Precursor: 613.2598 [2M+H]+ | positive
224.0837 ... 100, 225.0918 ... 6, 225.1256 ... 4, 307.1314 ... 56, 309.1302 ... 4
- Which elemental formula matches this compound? C15H19ClN4O
- Assign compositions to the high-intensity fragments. 307.1314 C15H20ClN4O+, 224.0837 C12H15ClNO+
- In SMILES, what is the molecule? Cc1nncn1CCNC(=O)C(C)(C)c1cccc(Cl)c1
- Instrument: Bruker timsTOF Pro 2
- Which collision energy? 40 eV
- CCS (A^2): 240.2
